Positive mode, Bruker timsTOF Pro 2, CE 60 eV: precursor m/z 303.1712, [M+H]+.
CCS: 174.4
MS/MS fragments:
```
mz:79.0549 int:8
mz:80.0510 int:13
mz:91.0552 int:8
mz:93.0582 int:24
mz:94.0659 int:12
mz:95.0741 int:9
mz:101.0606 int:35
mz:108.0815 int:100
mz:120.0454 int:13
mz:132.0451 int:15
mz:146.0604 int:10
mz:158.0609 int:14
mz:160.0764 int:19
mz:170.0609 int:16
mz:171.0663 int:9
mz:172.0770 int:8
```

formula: C17H22N2O3
smiles: n1c(C2CCN(CCCC(=O)OC)CC2)oc2ccccc12
